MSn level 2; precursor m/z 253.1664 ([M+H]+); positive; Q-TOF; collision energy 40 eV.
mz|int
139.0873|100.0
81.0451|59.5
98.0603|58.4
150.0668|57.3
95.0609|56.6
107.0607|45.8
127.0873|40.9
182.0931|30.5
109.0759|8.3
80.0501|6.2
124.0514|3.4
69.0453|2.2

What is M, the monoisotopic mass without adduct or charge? 252.1586
Identify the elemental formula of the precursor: C12H21N4O2+
Write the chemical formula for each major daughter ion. 139.0873 C7H11N2O+, 98.0603 C5H8NO+, 81.0451 C4H5N2+
Annotation, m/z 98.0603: C5H8NO+
Determine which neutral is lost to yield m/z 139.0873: C5H10N2O
What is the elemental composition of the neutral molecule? C12H20N4O2
Total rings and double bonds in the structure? 5
Functional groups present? methoxy; urea; pyrrolidine; pyrazole
In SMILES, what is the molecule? C1CCN(C(=O)NCc2cnn(CCOC)c2)C1
